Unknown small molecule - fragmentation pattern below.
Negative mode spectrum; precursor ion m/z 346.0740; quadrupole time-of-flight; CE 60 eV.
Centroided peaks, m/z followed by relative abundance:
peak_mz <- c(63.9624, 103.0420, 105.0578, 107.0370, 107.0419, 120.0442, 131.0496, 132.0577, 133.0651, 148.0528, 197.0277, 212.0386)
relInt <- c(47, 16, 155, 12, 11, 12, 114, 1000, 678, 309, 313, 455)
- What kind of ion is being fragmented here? [M-H]-
- Identify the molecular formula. C17H17NO5S
- Annotated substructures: carboxylic acid; aniline nitrogen; sulfonamide; benzene ring
- SMILES: Cc1c(NS(=O)(=O)c2ccc3c(c2)CC(C)O3)cccc1C(=O)O
